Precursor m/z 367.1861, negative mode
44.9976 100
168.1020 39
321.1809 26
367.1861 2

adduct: [M+HCOO]-
neutral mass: 322.1893
candidate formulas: C18H27FN2S (0.0 ppm), C12H27ClN6O2 (-1.6 ppm), C16H29F2O2P (+1.8 ppm), C17H26N2O4 (-4.2 ppm); 11 CHNOPSFCl formulas within 5 ppm
formula: C17H26N2O4
precursor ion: C18H27N2O6-
fragments: 321.1809 C17H25N2O4-, 168.1020 C9H14NO2-
neutral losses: CH2O2 (formic acid from the adduct) to 321.1809
groups: alcohol, methoxy, urea, benzene ring
smiles: COc1ccc(NC(=O)NCC(O)C2CCCCC2)c(OC)c1
name: 1-(2-cyclohexyl-2-hydroxyethyl)-3-(2,4-dimethoxyphenyl)urea
instrument: Orbitrap ID-X
collision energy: 15% (normalized)
